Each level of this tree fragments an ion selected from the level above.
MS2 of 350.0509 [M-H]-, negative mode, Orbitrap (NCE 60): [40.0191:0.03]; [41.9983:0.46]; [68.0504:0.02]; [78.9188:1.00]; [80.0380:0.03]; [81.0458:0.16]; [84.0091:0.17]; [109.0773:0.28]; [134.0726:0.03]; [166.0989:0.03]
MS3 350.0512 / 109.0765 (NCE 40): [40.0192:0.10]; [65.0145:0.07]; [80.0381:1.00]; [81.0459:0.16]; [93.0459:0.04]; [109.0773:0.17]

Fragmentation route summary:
C15H17BrN3O2-, minus C9H8BrNO2 gives C6H9N2-
From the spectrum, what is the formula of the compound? C15H18BrN3O2
Write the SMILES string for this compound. CCCc1cc(C(=O)NCC(O)c2cccc(Br)c2)n[nH]1
